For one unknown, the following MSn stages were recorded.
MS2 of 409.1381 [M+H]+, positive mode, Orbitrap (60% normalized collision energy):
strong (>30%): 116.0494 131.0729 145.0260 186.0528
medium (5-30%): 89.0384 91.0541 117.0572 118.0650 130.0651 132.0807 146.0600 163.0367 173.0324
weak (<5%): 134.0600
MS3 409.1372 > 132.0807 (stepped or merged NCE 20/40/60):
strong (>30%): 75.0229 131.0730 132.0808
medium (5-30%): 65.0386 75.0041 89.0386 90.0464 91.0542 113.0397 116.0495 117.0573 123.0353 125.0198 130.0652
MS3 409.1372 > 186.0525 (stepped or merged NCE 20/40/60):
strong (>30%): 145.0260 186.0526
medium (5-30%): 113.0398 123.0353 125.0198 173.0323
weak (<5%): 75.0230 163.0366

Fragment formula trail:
C20H20F3N2O4+ -(C11H10F3NO4)-> C9H10N+
C20H20F3N2O4+ -(C11H13NO4)-> C9H7F3N+
Q: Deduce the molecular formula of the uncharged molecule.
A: C20H19F3N2O4
Q: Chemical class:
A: Benzenoids > Benzene and substituted derivatives > Trifluoromethylbenzenes
Q: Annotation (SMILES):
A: CON=C(C(=O)OC)c1ccccc1CON=C(C)c1cccc(C(F)(F)F)c1
Q: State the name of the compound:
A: Trifloxystrobin
